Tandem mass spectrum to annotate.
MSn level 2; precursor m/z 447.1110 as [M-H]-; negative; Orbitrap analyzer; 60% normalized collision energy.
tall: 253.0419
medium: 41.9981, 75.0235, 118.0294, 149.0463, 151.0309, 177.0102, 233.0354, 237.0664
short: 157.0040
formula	C23H17FN4O5
smiles	COC(=O)Nc1cc(NC(=O)c2ccc3c(=O)n(-c4ccccc4)c(=O)[nH]c3c2)ccc1F
